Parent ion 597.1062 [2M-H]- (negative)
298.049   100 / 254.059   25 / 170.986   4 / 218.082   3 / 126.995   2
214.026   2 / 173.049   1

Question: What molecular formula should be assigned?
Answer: C13H14ClNO5
Question: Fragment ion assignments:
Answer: 298.049 C13H13ClNO5-; 254.059 C12H13ClNO3-; 218.082 C12H12NO3-
Question: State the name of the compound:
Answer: 2-[4-(2-chloro-5-hydroxybenzoyl)morpholin-2-yl]acetic acid
Question: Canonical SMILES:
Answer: O=C(O)CC1CN(C(=O)c2cc(O)ccc2Cl)CCO1
Question: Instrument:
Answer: Bruker timsTOF Pro 2
Question: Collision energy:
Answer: stepped 20/40/60 eV
Question: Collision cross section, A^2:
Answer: 223.6
